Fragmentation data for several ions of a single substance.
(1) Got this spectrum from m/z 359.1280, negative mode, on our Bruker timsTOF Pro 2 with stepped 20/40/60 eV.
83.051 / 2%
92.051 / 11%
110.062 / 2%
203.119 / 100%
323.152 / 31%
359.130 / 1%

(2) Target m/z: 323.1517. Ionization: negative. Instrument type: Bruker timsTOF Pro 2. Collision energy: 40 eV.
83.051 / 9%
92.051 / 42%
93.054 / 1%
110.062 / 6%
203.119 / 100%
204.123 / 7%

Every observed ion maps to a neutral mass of 324.1586 from 359.1280 as [M+Cl]-; 324.1590 from 323.1517 as [M-H]-.
Top-ranked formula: C18H20N4O2
Major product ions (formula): from the [M+Cl]- precursor, 323.152 C18H19N4O2-; 203.119 C12H15N2O-; 92.051 C6H6N-
Write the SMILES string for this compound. O=C(Nc1ccccc1)C1CCCN(C(=O)Nc2ccncc2)C1
What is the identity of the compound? N3-phenyl-N1-(pyridin-4-yl)piperidine-1,3-dicarboxamide
